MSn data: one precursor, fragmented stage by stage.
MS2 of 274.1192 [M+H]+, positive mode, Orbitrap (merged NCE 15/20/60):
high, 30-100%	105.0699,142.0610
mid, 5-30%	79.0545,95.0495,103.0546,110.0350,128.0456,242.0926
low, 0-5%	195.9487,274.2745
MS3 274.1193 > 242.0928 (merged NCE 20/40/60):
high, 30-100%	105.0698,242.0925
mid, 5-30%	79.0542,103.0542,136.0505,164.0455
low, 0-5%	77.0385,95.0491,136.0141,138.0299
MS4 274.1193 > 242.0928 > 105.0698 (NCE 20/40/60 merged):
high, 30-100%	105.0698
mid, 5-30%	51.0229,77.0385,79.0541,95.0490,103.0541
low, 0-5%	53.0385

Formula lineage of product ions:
C14H16N3O3+ -(CH4O)-> C13H12N3O2+ -(C5H3N3O2)-> C8H9+
Formula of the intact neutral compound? C14H15N3O3. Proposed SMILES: COC(=O)c1[nH]ncc1NC(=O)C(C)c1ccccc1.
